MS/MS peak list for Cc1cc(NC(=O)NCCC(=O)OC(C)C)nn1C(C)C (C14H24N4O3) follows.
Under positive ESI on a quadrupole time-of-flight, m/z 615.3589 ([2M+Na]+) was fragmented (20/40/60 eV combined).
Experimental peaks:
319.1747 999 C14H24N4NaO3+
162.1007 95 C7H13N3Na+
112.0379 81 C3H7NNaO2+
277.1278 49 C11H18N4NaO3+
188.0802 27 C8H11N3NaO+
Ion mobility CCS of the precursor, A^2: 265.8
